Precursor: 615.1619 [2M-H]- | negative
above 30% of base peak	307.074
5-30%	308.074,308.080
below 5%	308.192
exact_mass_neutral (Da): 308.0831
Formula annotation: C14H16N2O4S
Instrument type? Bruker timsTOF Pro 2
Collision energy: 20 eV
Collision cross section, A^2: 239.9
